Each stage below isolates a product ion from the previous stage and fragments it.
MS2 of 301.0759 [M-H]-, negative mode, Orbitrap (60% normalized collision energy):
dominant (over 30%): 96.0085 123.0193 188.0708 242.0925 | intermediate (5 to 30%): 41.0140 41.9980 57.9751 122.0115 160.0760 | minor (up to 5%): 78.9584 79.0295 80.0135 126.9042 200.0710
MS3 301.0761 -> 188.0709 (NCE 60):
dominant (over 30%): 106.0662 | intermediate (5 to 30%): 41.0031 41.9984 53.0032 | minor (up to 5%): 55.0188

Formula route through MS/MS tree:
C14H13N4O2S- -(C3H3N3S)-> C11H10NO2-
Assigned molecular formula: C14H14N4O2S. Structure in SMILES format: Cc1ccc(N2CC(C(=O)Nc3nncs3)CC2=O)cc1. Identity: 1-(4-methylphenyl)-5-oxo-N-(1,3,4-thiadiazol-2-yl)pyrrolidine-3-carboxamide.
